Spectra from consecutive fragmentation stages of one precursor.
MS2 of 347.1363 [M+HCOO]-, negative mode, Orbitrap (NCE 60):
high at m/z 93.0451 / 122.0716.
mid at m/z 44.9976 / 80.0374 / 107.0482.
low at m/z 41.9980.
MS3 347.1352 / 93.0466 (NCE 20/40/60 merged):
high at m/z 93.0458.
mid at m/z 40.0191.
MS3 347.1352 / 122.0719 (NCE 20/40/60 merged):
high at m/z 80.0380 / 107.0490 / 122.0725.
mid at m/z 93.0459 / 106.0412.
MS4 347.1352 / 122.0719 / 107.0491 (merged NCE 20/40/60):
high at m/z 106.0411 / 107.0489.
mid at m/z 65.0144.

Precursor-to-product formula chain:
C16H19N4O5-, minus C11H14N2O5 gives C5H5N2-
C16H19N4O5-, minus C10H11NO5 gives C6H8N3-, minus CH3 gives C5H5N3-
- Chemical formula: C15H18N4O3
- Candidate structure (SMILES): COc1ccc(NC(=O)N2CCc3nc[nH]c3C2)cc1OC
- Name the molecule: N-(3,4-DIMETHOXYPHENYL)-1H,4H,5H,6H,7H-IMIDAZO[4,5-C]PYRIDINE-5-CARBOXAMIDE
